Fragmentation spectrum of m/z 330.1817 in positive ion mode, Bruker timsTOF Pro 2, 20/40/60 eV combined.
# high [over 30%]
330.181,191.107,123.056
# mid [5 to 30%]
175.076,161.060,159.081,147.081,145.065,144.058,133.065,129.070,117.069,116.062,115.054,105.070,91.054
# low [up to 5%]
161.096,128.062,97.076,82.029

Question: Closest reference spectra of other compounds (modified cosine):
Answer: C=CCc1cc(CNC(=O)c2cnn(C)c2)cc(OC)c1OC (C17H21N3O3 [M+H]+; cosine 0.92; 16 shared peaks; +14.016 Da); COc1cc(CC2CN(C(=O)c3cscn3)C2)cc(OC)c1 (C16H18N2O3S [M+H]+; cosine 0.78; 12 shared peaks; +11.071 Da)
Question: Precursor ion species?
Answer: [M+H]+
Question: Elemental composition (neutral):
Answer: C18H23N3O3
Question: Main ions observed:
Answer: 191.107 C12H15O2+; 161.060 C10H9O2+; 159.081 C11H11O+; 123.056 C6H7N2O+; 115.054 C9H7+
Question: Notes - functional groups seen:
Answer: amide, methoxy, benzene ring, pyrazole
Question: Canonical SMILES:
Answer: C=CCc1cc(CNC(=O)c2cnn(C)c2C)cc(OC)c1OC
